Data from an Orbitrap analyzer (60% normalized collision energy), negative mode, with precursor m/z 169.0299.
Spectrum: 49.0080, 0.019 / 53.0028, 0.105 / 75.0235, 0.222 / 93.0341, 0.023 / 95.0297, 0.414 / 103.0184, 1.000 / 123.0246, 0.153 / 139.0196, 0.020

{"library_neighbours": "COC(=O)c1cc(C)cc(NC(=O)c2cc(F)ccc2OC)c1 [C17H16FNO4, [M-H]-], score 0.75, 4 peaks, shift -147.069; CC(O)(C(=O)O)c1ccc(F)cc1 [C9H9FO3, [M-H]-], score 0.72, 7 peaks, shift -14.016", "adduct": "[M-H]-", "formula": "C8H7FO3", "fragments": "123.0246 C7H4FO-; 103.0184 C7H3O-; 95.0297 C6H4F-; 75.0235 C6H3-", "neutral_losses": "CH2O2 (formic acid (or H2O + CO)) to 123.0246", "smiles": "O=C(O)C(O)c1ccc(F)cc1", "name": "4-Fluoromandelic acid"}
